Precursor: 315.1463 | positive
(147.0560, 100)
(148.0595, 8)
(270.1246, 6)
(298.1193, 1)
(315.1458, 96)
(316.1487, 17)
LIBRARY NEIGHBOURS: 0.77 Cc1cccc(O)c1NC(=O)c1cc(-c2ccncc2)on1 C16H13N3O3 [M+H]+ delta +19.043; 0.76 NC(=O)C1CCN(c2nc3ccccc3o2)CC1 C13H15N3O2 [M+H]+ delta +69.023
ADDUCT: [M+H]+
FORMULA: C16H18N4O3
FRAGMENTS: 270.1246 C15H16N3O2+; 147.0560 C8H7N2O+
NEUTRAL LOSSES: CH3NO (formamide (or NH3 + CO)) to 270.1246
GROUPS: amide, pyridine
SMILES: c1(C(=O)NC2(C(N)=O)CCCCC2)cc(-c2ccncc2)on1
NAME: N-(1-carbamoylcyclohexyl)-5-(pyridin-4-yl)-1,2-oxazole-3-carboxamide
INSTRUMENT: Bruker timsTOF Pro 2
COLLISION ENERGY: 20 eV
